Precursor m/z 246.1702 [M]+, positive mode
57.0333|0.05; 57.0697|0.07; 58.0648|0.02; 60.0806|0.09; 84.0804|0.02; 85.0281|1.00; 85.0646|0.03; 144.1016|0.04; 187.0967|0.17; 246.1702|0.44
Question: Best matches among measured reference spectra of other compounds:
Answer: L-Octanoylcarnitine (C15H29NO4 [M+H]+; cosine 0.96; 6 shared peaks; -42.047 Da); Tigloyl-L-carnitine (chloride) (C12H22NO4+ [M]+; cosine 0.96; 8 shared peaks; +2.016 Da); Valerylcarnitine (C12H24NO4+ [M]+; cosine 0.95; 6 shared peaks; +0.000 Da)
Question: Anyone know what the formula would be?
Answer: C12H24NO4+
Question: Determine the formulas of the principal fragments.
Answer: 187.0967 C9H15O4+; 85.0281 C4H5O2+; 60.0806 C3H10N+; 57.0697 C4H9+; 57.0333 C3H5O+
Question: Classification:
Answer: Organonitrogen compounds / Quaternary ammonium salts
Question: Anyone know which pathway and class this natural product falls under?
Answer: Fatty acids; Fatty esters
Question: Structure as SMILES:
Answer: CC(C)CC(=O)OC(CC(=O)O)C[N+](C)(C)C
Question: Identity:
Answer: isovaleryl-l-carnitine
Question: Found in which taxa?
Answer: Panax ginseng
Question: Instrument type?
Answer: Orbitrap ID-X, MSn scans merged into one pseudo-MS2
Question: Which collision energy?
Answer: stepped or merged NCE 20/30/40/60
